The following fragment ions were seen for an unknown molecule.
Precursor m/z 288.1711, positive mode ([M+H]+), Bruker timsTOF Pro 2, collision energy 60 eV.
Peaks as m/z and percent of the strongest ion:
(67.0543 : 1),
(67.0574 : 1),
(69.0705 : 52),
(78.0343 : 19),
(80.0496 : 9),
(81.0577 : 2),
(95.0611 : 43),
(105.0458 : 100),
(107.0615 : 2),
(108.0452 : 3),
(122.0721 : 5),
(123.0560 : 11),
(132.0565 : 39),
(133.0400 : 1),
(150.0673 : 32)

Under [M+H]+, neutral M equals 288.1711 - 1.0073 = 287.1638 Da.
The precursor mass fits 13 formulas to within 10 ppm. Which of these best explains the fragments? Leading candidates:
C9H21N9S -0.8 ppm, 87%
C16H21N3O2 +1.6 ppm, 100%
C9H18FN9O +6.9 ppm, 88%
C16H21N3O2 accounts for the largest share of fragment intensity and is selected (+1.6 ppm, RDBE 8).
Observed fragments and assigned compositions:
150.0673 C7H8N3O+, loss of C9H14O
132.0565 C7H6N3+, loss of C9H16O2
105.0458 C6H5N2+, loss of C10H17NO2
95.0611 C5H7N2+, loss of C11H15NO2
69.0705 C5H9+, loss of C11H13N3O2
All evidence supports C16H21N3O2 with the connectivity Cc1ccc(-c2noc(C3CCC(C)(C)CC3)n2)c(=O)[nH]1.
